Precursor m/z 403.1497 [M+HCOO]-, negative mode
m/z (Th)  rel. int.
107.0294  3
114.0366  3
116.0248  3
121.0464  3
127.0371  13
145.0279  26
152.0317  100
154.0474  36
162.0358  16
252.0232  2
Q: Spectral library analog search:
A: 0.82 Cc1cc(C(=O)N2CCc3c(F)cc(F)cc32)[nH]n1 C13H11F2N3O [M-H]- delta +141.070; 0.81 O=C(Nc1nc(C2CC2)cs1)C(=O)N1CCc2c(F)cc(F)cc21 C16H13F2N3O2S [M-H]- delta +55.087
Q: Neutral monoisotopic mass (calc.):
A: 358.1504
Q: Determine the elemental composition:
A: C17H21F3N2O3
Q: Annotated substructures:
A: amide, lactam, methoxy, benzene ring, aryl fluoride
Q: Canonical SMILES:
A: COC1CCCCN(CC(=O)NCCc2ccc(F)c(F)c2F)C1=O
Q: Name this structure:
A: 2-(3-methoxy-2-oxoazepan-1-yl)-N-[2-(2,3,4-trifluorophenyl)ethyl]acetamide
Q: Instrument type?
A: Bruker timsTOF Pro 2
Q: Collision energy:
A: 60 eV
Q: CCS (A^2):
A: 187.2
